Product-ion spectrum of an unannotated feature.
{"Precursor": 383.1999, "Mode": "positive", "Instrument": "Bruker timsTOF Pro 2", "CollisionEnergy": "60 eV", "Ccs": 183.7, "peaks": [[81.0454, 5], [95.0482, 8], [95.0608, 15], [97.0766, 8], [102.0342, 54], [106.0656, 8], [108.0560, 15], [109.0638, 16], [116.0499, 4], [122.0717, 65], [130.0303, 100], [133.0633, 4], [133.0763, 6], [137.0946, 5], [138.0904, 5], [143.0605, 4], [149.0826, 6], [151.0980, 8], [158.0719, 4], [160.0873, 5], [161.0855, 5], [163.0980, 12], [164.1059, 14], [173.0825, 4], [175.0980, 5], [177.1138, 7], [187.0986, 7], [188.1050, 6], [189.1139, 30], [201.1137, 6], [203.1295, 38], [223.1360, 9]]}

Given [M+H]+, one obtains M = 383.1999 - 1.0073 = 382.1926 Da.
formula_candidates=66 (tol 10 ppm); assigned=C20H23FN6O; error=+2.3 ppm; rdbe=12
With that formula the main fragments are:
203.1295 C11H15N4+, loss of C9H9FN2O
189.1139 C10H13N4+, loss of C10H11FN2O
163.0980 C8H11N4+, loss of C12H13FN2O
130.0303 C8H4NO+, loss of C12H20FN5
122.0717 C6H8N3+, loss of C14H16FN3O
108.0560 C5H6N3+, loss of C15H18FN3O
102.0342 C7H4N+, loss of C13H20FN5O
Bond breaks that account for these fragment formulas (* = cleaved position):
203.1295 *CC1CC(*)CN1c1ccnc(N(C)C)n1
189.1139 *C1CC(*)N(c2ccnc(N(C)C)n2)C1
130.0303 *C(=O)c1cccc(C#N)c1
122.0717 *c1ccnc(N(C)C)n1
Match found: C20H23FN6O / CN(CC1CC(F)CN1c1ccnc(N(C)C)n1)C(=O)c1cccc(C#N)c1
